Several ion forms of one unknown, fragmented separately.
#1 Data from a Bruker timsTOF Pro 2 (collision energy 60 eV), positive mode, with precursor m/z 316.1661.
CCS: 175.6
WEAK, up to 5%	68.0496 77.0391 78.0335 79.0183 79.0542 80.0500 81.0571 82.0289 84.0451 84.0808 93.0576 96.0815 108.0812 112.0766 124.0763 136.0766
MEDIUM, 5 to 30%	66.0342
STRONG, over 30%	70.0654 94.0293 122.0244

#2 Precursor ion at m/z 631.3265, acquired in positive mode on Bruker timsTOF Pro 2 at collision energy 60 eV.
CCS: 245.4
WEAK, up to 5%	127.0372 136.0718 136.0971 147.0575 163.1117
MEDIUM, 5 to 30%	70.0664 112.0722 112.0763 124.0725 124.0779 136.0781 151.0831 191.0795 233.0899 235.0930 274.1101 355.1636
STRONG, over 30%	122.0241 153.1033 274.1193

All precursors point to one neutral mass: 315.1588 from 316.1661 as [M+H]+; 315.1596 from 631.3265 as [2M+H]+.
Question: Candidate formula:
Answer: C17H21N3O3
Question: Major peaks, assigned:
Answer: from the [2M+H]+ precursor, 153.1033 C8H13N2O+; 124.0779 C7H10NO+; 122.0241 C6H4NO2+; 112.0763 C6H10NO+; 70.0664 C4H8N+
Question: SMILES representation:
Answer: Cc1cc(C2CCCN2C(=O)c2ccc(OC(C)C)nc2)on1
